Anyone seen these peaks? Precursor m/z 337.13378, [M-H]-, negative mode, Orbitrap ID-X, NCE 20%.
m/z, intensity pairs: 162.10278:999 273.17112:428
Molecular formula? C15H22N4O3S. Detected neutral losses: O2S (sulfur dioxide) to 273.17112. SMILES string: Cc1cc2c(cc1NC(=O)NC1CCCC1)N(C)S(=O)(=O)N2C.
